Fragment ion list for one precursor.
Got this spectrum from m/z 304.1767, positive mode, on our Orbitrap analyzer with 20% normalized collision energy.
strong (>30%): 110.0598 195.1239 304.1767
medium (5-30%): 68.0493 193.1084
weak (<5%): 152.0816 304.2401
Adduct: [M+H]+
Formula: C15H21N5O2
Smiles: COc1cc(N2CCN(Cc3c(C)noc3C)CC2)ncn1
